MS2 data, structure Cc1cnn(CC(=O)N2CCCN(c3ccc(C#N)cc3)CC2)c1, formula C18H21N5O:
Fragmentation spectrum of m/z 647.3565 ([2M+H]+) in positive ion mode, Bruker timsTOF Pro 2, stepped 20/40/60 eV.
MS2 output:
m/z|Intensität
324.183|100
95.062|10
123.058|7
242.125|4
